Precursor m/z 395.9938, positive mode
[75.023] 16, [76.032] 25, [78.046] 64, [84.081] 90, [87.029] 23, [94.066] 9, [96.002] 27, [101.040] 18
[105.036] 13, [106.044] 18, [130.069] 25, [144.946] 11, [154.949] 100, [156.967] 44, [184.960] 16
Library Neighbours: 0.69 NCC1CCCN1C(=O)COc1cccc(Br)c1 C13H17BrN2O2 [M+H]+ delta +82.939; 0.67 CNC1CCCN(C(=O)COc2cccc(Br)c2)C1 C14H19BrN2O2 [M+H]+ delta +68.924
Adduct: [M+H]+
Neutral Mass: 394.9861
Formula: C13H18BrNO4S2
Smiles: O=S1CCN(S(=O)(=O)c2cc(Br)ccc2OC)CC(C)C1
Instrument: Bruker timsTOF Pro 2
Collision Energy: 60 eV
Ccs: 174.8
